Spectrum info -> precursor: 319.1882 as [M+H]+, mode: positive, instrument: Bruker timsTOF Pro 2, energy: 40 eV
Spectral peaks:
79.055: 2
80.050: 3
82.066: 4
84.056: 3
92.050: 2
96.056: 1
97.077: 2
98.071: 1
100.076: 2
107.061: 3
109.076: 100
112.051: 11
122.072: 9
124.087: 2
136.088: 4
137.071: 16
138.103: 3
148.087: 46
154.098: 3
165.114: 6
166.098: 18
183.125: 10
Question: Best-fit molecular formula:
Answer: C15H22N6O2
Question: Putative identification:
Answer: 2-(3,5-dimethyl-1H-pyrazol-1-yl)-N-{[(2R,5S)-5-(3-methyl-1H-1,2,4-triazol-5-yl)oxolan-2-yl]methyl}acetamide
Question: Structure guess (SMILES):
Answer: c1(C2CCC(CNC(=O)Cn3nc(C)cc3C)O2)nc(C)n[nH]1
